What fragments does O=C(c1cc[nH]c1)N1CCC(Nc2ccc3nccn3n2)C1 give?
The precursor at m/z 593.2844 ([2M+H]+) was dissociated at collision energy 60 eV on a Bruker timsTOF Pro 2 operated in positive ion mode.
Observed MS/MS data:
> 30 % at m/z 204.128, 297.146.
≤ 5 % at m/z 253.147.
CCS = 283.3
